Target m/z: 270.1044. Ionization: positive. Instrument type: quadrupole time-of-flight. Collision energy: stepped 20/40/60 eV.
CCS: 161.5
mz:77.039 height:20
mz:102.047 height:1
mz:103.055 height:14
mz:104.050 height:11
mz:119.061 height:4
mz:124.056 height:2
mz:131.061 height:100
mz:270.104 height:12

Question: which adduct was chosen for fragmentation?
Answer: [M+H]+
Question: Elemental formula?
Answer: C15H12FN3O
Question: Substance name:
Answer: N-(4-fluorophenyl)-2-(1H-indazol-1-yl)acetamide
Question: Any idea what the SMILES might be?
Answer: c1(NC(=O)Cn2ncc3ccccc32)ccc(F)cc1
